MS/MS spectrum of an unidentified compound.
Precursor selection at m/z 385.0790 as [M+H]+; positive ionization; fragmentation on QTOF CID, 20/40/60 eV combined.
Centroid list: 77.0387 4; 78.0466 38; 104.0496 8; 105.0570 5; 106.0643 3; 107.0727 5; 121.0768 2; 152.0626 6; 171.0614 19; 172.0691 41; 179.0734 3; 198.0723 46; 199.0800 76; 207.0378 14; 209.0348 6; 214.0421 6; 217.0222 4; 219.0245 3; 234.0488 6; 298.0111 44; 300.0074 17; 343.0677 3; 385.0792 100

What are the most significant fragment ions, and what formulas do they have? 298.0111 C13H10ClFNO2S+; 107.0727 C7H9N+; 105.0570 C7H7N+; 104.0496 C7H6N+; 78.0466 C6H6+. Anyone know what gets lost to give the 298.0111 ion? C4H9NO. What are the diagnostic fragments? 77.0387 = phenyl. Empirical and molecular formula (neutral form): C17H18ClFN2O3S. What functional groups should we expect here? amide; aniline nitrogen; sulfonamide; benzene ring; aryl fluoride; aryl chloride. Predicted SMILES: CCN(Cc1cccc(NS(=O)(=O)c2cccc(Cl)c2F)c1)C(C)=O.
